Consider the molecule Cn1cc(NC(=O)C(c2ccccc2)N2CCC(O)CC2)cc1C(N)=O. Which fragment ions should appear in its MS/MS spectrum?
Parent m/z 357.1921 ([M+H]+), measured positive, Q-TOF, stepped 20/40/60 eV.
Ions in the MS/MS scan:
ABUNDANT [above 30% of base peak] | 185.108 [C12H13N2+] / 190.123 [C12H16NO+] / 213.103 [C13H13N2O+] / 357.193 [C19H25N4O3+]
LESS ABUNDANT [5-30%] | 91.055 [C7H7+] / 138.067 [C6H8N3O+] / 142.066 [C10H8N+] / 183.092 [C12H11N2+] / 211.087 [C13H11N2O+] / 228.114 [C13H14N3O+] / 239.082 [C14H11N2O2+] / 256.109 [C14H14N3O2+]
